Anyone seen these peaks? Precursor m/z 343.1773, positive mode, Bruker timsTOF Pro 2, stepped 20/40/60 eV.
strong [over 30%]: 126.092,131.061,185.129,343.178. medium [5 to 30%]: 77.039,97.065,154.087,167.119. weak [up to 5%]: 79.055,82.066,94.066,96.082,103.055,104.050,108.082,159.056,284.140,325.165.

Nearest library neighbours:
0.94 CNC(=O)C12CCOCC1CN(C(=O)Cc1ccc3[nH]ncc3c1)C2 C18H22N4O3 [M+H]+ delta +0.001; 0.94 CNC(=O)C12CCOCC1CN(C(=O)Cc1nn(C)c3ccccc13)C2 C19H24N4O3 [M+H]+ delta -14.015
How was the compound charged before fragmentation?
[M+H]+
Which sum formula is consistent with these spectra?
C18H22N4O3
Precursor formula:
C18H23N4O3+
Top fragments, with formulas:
185.129 C9H17N2O2+; 167.119 C9H15N2O+; 154.087 C8H12NO2+; 131.061 C8H7N2+; 126.092 C7H12NO+
Neutral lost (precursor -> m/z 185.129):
C9H6N2O
Which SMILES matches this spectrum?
C1OCCC2(C(=O)NC)CN(C(=O)Cc3ccc4cn[nH]c4c3)CC12
Best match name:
(3aR,7aR)-2-[2-(1H-indazol-6-yl)acetyl]-N-methyl-octahydropyrano[3,4-c]pyrrole-7a-carboxamide
